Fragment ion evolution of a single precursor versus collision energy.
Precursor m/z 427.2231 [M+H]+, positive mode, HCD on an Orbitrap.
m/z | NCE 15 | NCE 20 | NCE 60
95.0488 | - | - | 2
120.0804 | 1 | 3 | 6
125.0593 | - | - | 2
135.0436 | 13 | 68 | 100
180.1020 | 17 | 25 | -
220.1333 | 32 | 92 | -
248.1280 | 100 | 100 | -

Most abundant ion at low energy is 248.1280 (C14H18NO3+); at high energy it is 135.0436 (C8H7O2+).
{"formula": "C24H30N2O5", "smiles": "COC(=O)C(Cc1ccccc1)NC(=O)C(CC(C)C)NC(=O)c1ccc(OC)cc1"}
